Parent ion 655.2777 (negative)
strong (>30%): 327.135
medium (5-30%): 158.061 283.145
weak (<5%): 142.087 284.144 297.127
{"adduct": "[2M-H]-", "formula": "C18H20N2O4", "smiles": "CC1CN(C(=O)Cn2ccc(=O)c3ccccc32)CC1(C)C(=O)O", "instrument": "Bruker timsTOF Pro 2", "collision_energy": "20/40/60 eV combined", "ccs": "250.3"}
